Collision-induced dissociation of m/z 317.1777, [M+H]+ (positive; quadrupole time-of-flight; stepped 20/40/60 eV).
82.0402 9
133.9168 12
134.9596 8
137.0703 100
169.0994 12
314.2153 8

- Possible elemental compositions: C17H21FN4O (+1.5 ppm), C16H26ClFN2O (-4.3 ppm), C18H30Cl2 (-6.4 ppm), C14H27F3O2S (+6.4 ppm); 25 CHNOPSFCl formulas within 10 ppm
- Molecular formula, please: C17H21FN4O
- Formula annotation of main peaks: 137.0703 C7H9N2O+
- Inferred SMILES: Cc1nn(C)c(C)c1C(=O)N1CC(N)C(c2cccc(F)c2)C1
